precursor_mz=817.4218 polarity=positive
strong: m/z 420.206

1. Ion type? [2M+Na]+
2. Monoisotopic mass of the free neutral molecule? 397.2166
3. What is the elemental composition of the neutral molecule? C23H28FN3O2
4. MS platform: Bruker timsTOF Pro 2
5. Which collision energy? 60 eV
6. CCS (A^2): 275.6
